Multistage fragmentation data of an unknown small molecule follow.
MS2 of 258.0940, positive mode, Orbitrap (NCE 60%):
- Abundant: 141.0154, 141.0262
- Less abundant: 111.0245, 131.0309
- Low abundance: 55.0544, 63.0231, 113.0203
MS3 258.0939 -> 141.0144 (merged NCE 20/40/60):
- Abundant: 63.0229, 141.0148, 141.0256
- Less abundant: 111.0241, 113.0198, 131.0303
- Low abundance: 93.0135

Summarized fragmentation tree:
C12H14F2NO3+ -(C5H11NO2)-> C7H3F2O+
adduct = [M+H]+
formula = C12H13F2NO3
smiles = O=C(NCCCCC(=O)O)c1cc(F)ccc1F
